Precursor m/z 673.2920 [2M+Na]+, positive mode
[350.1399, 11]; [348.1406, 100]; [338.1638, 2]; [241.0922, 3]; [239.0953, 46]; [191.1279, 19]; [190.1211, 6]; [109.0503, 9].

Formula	C17H24FNO2S
Name	N-(cyclohexylmethyl)-2-[(4-fluorophenyl)methanesulfinyl]propanamide
Smiles	CC(C(=O)NCC1CCCCC1)S(=O)Cc1ccc(F)cc1
Instrument	Bruker timsTOF Pro 2
Collision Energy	20/40/60 eV combined
Ccs	265.7
